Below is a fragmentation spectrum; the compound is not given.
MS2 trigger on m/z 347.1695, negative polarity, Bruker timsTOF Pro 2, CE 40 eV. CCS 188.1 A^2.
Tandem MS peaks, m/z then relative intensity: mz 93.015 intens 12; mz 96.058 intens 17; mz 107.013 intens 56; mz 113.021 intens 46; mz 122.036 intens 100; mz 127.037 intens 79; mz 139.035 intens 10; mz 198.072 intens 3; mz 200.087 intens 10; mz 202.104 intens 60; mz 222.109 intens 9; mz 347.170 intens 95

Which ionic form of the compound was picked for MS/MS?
[M-H]-
Proposed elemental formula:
C18H22F2N4O
Present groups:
urea, benzene ring, piperidine, pyrazole, aryl fluoride
Structure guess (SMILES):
N(C(=O)N1CCC(CCc2ccc(F)cc2F)CC1)c1ccnn1C
What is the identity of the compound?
4-[2-(2,4-difluorophenyl)ethyl]-N-(1-methyl-1H-pyrazol-5-yl)piperidine-1-carboxamide
